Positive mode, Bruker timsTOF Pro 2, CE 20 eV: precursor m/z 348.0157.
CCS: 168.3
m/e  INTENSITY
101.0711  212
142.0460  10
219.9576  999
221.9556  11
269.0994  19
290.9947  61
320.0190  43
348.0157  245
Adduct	[M+H]+
Formula	C12H12BrF2N3O2
Precursor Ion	C12H13BrF2N3O2+
Groups	amide; lactam; aniline nitrogen; benzene ring; piperazine; aryl fluoride; aryl bromide
Smiles	C(=O)(CNc1c(F)cc(F)cc1Br)N1CCNC(=O)C1
